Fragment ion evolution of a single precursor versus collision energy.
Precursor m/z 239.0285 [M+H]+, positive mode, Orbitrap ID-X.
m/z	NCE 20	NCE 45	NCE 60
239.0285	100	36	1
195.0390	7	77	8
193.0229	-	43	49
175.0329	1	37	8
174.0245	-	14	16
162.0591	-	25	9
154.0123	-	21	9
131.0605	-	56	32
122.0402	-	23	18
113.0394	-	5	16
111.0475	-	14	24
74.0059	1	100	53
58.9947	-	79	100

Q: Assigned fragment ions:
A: 195.0390 C9H8FN2S+, 193.0229 C9H6FN2S+, 175.0329 C9H7N2S+, 174.0245 C9H6N2S+, 122.0402 C7H5FN+, 113.0394 C6H6FO+, 111.0475 C6H6FN+
Q: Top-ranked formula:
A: C10H7FN2O2S
Q: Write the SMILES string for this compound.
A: O=C(O)c1ccc(Nc2nccs2)cc1F
